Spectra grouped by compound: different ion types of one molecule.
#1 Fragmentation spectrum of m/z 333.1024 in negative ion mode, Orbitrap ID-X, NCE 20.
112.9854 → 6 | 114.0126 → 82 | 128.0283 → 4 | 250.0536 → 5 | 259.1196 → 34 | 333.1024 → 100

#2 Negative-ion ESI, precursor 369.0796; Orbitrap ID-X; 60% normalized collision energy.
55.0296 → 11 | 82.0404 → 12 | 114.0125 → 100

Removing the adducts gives 334.1097 from 333.1024 as [M-H]-, 334.1102 from 369.0796 as [M+Cl]-.
Elemental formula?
C15H18N4O3S
Identify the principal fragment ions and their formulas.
from the [M+Cl]- precursor, 114.0125 C3H4N3S-, 82.0404 C3H4N3-
Can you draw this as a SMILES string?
CC(C)OC(=O)c1cccc(NC(=O)CSc2nncn2C)c1
